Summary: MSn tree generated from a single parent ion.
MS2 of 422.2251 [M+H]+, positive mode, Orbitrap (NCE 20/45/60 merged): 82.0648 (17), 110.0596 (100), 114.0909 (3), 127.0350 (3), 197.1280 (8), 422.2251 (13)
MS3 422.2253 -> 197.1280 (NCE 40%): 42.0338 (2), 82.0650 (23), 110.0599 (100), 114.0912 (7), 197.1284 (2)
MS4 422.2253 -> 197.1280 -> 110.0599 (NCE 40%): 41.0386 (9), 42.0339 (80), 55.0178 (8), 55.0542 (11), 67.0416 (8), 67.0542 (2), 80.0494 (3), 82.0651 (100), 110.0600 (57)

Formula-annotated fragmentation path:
C22H30F2N3O3+ -(C12H13F2NO)-> C10H17N2O2+ -(C4H9NO)-> C6H8NO+
Q: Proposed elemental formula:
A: C22H29F2N3O3
Q: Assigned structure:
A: O=C1CC(NC(=O)C2(c3ccc(F)cc3F)CCCC2)CN1CCN1CCOCC1
